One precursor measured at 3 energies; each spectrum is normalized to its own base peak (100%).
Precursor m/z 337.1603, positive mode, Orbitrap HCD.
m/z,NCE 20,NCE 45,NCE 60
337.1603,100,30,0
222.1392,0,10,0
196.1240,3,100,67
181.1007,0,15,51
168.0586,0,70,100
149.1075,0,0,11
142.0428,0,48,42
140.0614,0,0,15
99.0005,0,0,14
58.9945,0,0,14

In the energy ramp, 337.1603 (C15H22FN6S+) starts as the base peak and 168.0586 (C7H10N3S+) ends as it.
1. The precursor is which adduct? [M+H]+
2. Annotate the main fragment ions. 222.1392 C12H17FN3+, 196.1240 C10H15FN3+, 168.0586 C7H10N3S+, 142.0428 C5H8N3S+, 140.0614 C6H7FN3+, 99.0005 C3H3N2S+
3. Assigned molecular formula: C15H21FN6S
4. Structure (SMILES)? Cc1nnc(N2CCN(c3ncnc(C(C)(C)C)c3F)CC2)s1
